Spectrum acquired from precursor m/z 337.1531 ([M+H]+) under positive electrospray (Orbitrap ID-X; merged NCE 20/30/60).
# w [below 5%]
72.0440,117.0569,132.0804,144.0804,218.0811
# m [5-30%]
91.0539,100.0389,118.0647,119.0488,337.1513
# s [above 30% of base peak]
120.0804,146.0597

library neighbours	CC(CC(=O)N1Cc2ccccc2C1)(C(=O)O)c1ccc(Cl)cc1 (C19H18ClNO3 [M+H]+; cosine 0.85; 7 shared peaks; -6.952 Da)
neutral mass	336.1474
candidate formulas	C9H22F2N4O7 (+0.5 ppm), C10H21ClF4N6 (+1.8 ppm), C18H19F3N2O (+2.6 ppm), C17H30Cl2S (+3.9 ppm), C20H20N2O3 (-4.7 ppm); 28 CHNOPSFCl formulas within 5 ppm
formula	C20H20N2O3
precursor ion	C20H21N2O3+
diagnostic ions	91.0539 = benzyl/tropylium
smiles	CN1C(=O)COC(C(=O)N2Cc3ccccc3C2)C1c1ccccc1
